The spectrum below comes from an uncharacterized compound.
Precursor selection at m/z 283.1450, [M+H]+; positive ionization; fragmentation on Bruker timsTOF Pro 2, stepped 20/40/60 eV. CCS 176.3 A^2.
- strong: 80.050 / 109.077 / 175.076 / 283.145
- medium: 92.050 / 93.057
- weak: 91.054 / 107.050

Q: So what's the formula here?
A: C17H18N2O2
Q: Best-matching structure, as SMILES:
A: O=C(NCc1cccnc1)c1ccc2c(c1O)CCCC2
